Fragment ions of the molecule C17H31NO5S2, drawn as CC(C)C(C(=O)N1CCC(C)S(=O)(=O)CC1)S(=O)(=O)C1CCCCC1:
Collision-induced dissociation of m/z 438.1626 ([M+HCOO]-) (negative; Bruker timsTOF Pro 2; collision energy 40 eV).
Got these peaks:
63.9626,0.04 = O2S-
121.0324,0.25 = C4H9O2S-
162.0596,1.00 = C6H12NO2S-
203.1110,0.51 = C10H19O2S-
272.1345,0.04
Ion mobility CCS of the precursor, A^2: 194.2
